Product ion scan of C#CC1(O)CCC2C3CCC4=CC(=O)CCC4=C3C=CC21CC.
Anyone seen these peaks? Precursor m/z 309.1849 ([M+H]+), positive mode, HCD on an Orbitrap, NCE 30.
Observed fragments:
  133.0646=87
  135.0802=94
  159.0802=143
  181.1009=94
  183.1165=91
  185.0957=70
  193.1008=68
  197.0957=92
  199.1114=158
  209.0956=62
  221.1321=67
  228.1504=241
  235.1113=67
  237.1268=120
  239.1425=204
  241.1582=627
  262.1346=240
  263.1423=119
  291.1739=350
  309.1844=999
